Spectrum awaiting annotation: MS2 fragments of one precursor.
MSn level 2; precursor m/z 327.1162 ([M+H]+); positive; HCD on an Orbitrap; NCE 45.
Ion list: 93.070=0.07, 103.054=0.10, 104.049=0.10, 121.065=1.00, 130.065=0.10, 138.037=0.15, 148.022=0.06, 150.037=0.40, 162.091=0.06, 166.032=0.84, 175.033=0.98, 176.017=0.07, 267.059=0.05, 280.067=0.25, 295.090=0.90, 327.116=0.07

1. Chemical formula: C18H18N2O2S
2. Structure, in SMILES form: COCCc1ccc(Oc2ncnc3sc4c(c23)CCC4)cc1
